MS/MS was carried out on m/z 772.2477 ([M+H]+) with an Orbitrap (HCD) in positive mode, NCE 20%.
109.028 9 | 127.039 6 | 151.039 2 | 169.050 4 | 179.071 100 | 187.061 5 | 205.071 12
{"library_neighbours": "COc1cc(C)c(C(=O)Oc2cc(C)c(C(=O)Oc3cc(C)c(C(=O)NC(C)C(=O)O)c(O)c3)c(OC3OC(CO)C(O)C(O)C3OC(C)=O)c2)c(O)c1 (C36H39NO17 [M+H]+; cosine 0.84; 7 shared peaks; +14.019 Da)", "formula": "C37H41NO17", "precursor_ion": "C37H42NO17+", "smiles": "COc1cc(C)c(C(=O)Oc2cc(C)c(C(=O)Oc3cc(C)c(C(=O)NC(C)C(=O)O)c(O)c3)c(OC3OC(CO)C(O)C(O)C3OC(C)=O)c2)c(OC)c1", "name": "Amidepsine H"}
